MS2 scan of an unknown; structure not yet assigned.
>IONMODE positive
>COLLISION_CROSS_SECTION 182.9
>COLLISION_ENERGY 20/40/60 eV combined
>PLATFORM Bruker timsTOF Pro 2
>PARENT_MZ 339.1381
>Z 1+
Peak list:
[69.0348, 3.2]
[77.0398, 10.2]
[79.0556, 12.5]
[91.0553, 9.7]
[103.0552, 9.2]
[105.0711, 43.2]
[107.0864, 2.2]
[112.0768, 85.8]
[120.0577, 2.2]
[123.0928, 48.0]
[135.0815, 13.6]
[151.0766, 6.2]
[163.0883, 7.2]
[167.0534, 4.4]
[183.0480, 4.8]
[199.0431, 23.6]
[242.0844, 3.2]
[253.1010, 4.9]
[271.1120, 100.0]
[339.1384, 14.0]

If [M+H]+ is correct, the neutral compound is 339.1381 - 1.0073 = 338.1308 Da.
formula_candidates=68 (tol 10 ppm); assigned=C16H22N2O4S; error=+2.4 ppm; rdbe=7
So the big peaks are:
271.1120 C12H19N2O3S+, loss of C4H4O
199.0431 C9H11O3S+, loss of C7H12N2O
123.0928 C7H11N2+, loss of C9H12O4S
112.0768 C6H10NO+, loss of C10H13NO3S
105.0711 C8H9+, loss of C8H14N2O4S
Portions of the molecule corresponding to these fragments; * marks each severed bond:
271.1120 *N1CCN(S(=O)(=O)c2cc(C)c(OC)c(C)c2)C1
199.0431 *S(=O)(=O)c1cc(C)c(OC)c(C)c1
105.0711 *c1cc(C)c(*)c(C)c1
So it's COc1c(C)cc(S(=O)(=O)N2CCN(C(=O)C3CC3)C2)cc1C, which fits C16H22N2O4S.
